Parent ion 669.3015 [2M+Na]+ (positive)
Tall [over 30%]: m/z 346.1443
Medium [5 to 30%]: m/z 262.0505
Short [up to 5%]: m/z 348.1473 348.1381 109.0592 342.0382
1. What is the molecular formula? C17H25NO3S
2. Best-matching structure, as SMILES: CCS(=O)(=O)c1cccc(CC(=O)N2CC(C)(C)C2(C)C)c1
3. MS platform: Bruker timsTOF Pro 2
4. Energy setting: 60 eV
5. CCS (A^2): 254.1
